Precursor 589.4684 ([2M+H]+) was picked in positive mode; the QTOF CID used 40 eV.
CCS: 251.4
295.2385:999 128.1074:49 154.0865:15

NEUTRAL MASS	294.2307
FORMULA	C17H30N2O2
PRECURSOR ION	C34H61N4O4+
FRAGMENTS	295.2385 C17H31N2O2+, 128.1074 C7H14NO+
NAME	N-[(2R)-1-cyclohexylpropan-2-yl]-3-hydroxy-8-azabicyclo[3.2.1]octane-8-carboxamide
SMILES	CC(CC1CCCCC1)NC(=O)N1C2CCC1CC(O)C2
